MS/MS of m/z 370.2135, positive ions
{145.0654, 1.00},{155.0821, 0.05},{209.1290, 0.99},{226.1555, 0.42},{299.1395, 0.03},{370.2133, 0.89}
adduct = [M+H]+
candidate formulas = C18H34ClF2NS (-1.7 ppm), C21H27N3O3 (+2.7 ppm), C18H31ClF3NO (+4.3 ppm), C16H28ClN7O (+5.0 ppm), C17H23N9O (+9.9 ppm); 44 CHNOPSFCl formulas within 10 ppm
formula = C21H27N3O3
smiles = c12ccccc1oc(C(C)NC(=O)C1CCCN(C(=O)N3CCCC3)C1)c2
instrument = Bruker timsTOF Pro 2
collision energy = 20 eV
ccs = 197.0
